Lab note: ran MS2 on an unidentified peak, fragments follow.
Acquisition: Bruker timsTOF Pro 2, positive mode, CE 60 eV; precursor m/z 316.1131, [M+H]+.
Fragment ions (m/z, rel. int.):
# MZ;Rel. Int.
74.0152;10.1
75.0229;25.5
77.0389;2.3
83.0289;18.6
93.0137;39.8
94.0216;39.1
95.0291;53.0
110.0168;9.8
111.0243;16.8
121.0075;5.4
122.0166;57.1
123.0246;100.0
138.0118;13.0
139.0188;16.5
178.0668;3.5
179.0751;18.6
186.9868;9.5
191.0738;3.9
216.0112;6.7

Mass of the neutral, [M+H]+ basis: 316.1131 - 1.0073 = 315.1058 Da
Formula: C13H18FN3O3S, +1.7 ppm, RDBE 6 (one of 49 candidates at 10 ppm).
The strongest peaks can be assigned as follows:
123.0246 C7H4FO+, loss of C6H15N3O2S
95.0291 C6H4F+, loss of C7H15N3O3S
94.0216 C6H3F+, loss of C7H16N3O3S
93.0137 C6H2F+, loss of C7H17N3O3S
75.0229 C6H3+, loss of C7H16FN3O3S
Likely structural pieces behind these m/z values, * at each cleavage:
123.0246 *C(=O)c1cc(*)ccc1F
95.0291 *c1ccc(F)c(*)c1
94.0216 *c1ccc(F)c(*)c1
93.0137 *c1ccc(F)c(*)c1
The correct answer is 4-fluoro-N-methyl-3-(4-methylpiperazine-1-carbonyl)benzene-1-sulfonamide, C13H18FN3O3S, SMILES CNS(=O)(=O)c1ccc(F)c(C(=O)N2CCN(C)CC2)c1.
